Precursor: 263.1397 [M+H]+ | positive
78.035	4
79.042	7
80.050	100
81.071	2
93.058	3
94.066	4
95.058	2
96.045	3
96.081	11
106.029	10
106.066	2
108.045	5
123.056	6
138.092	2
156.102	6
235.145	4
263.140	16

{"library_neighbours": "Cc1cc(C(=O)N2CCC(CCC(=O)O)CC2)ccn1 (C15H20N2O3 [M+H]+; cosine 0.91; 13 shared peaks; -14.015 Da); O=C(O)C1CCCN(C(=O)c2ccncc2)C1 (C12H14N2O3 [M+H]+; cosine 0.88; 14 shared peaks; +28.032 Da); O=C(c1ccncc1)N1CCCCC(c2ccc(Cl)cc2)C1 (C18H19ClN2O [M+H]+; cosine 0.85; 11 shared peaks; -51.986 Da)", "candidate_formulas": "C14H18N2O3 (+2.6 ppm), C12H23O4P (-3.7 ppm), C12H15FN6 (-6.9 ppm), C14H18F4 (-7.8 ppm); 13 CHNOPSFCl formulas within 10 ppm", "formula": "C14H18N2O3", "precursor_ion": "C14H19N2O3+", "fragments": "156.102 C8H14NO2+; 106.029 C6H4NO+; 96.081 C6H10N+; 80.050 C5H6N+; 79.042 C5H5N+", "smiles": "O=C(O)CC1CCCN(C(=O)c2ccncc2)CC1", "name": "2-[1-(pyridine-4-carbonyl)azepan-4-yl]acetic acid", "instrument": "Bruker timsTOF Pro 2", "collision_energy": "40 eV", "ccs": "163.3"}
